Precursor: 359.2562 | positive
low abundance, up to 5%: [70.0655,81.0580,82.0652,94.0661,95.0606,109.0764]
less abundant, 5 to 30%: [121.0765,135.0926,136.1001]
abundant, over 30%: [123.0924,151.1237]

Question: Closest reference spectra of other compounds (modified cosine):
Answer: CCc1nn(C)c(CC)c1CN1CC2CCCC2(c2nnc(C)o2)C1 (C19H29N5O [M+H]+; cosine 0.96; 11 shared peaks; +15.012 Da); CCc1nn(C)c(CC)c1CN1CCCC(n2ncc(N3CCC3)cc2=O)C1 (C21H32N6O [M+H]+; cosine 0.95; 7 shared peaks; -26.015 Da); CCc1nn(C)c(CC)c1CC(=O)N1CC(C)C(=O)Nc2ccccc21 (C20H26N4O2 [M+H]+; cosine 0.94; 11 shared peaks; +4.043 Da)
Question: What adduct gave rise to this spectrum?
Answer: [M+H]+
Question: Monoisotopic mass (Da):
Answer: 358.2481
Question: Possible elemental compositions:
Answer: C18H34F4O2 (-1.6 ppm), C19H30N6O (+2.3 ppm), C16H34N6OS (-7.1 ppm); 18 CHNOPSFCl formulas within 10 ppm
Question: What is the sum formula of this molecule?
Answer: C19H30N6O
Question: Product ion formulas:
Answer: 151.1237 C9H15N2+; 136.1001 C8H12N2+; 135.0926 C8H11N2+; 123.0924 C7H11N2+; 121.0765 C7H9N2+
Question: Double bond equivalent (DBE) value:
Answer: 8
Question: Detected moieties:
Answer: methoxy; tertiary amine; pyrrolidine; pyrazole
Question: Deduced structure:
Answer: CCc1nn(C)c(CC)c1CN1CC(OC)CC1c1nnc2n1CCC2
Question: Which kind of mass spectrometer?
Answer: Bruker timsTOF Pro 2
Question: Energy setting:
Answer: 60 eV
Question: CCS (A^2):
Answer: 270.3
